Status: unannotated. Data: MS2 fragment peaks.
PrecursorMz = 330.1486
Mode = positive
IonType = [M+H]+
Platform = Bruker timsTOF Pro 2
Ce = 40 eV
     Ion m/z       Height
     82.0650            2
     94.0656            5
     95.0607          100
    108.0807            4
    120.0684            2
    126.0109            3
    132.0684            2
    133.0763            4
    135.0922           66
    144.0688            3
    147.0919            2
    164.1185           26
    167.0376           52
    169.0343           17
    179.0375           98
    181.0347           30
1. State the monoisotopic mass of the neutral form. 329.1407
2. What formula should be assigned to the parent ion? C17H21ClN5+
3. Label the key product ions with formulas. 179.0375 C9H8ClN2+, 167.0376 C8H8ClN2+, 164.1185 C9H14N3+, 135.0922 C8H11N2+, 95.0607 C5H7N2+
4. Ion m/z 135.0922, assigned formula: C8H11N2+
5. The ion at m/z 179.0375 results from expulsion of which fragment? C8H13N3
6. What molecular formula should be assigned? C17H20ClN5
7. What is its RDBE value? 10
8. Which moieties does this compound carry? tertiary amine, benzene ring, pyrrolidine, imidazole, pyrazole, aryl chloride
9. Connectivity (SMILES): Cn1cc(C2CCCN2Cc2nc3cc(Cl)ccc3n2C)cn1
